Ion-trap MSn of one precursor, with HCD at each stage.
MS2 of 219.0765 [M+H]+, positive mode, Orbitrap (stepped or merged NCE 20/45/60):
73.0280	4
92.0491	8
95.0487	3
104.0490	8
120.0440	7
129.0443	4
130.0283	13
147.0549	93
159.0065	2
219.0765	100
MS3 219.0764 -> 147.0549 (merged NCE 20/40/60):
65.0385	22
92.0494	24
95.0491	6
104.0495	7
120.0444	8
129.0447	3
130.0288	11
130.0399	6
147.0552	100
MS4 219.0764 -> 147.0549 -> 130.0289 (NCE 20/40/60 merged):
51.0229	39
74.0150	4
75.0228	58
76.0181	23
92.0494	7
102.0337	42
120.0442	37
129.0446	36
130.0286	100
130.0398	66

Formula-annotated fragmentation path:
C11H11N2O3+ -(C3H4O2)-> C8H7N2O+ -(H3N)-> C8H4NO+
formula	C11H10N2O3
class	Organoheterocyclic compounds > Diazanaphthalenes
smiles	O=C(O)CCn1cnc2ccccc2c1=O
